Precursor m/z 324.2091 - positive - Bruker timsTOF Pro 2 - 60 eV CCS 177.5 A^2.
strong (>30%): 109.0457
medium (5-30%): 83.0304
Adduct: [M+H]+
Neutral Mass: 323.2009
Formula: C17H26FN3O2
Smiles: CCC(CO)NC(=O)NC1CCN(Cc2ccccc2F)CC1
Name: 1-{1-[(2-fluorophenyl)methyl]piperidin-4-yl}-3-[(2S)-1-hydroxybutan-2-yl]urea
